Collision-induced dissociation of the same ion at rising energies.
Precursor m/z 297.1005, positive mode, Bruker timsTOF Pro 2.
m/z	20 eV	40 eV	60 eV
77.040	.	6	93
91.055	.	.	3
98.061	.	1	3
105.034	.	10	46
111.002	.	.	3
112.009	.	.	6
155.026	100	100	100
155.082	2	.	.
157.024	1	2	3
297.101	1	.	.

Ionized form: [M+H]+
Give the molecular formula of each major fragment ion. 155.026 C8H8ClO+; 105.034 C7H5O+; 77.040 C6H5+
Molecular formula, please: C14H17ClN2O3
Which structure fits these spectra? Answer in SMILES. COc1ccc(CNC(=O)C2CC(=O)N(C)C2)cc1Cl
Assigned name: N-[(3-chloro-4-methoxyphenyl)methyl]-1-methyl-5-oxopyrrolidine-3-carboxamide
